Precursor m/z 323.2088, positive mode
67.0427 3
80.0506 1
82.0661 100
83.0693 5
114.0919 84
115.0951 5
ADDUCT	[M+H]+
FORMULA	C16H26N4O3
SMILES	C1CN(C(=O)C2CC(OC)CN2C)CCN1Cc1cc(C)no1
NAME	1-[(2S,4S)-4-methoxy-1-methylpyrrolidine-2-carbonyl]-4-[(3-methyl-1,2-oxazol-5-yl)methyl]piperazine
INSTRUMENT	Bruker timsTOF Pro 2
COLLISION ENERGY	40 eV
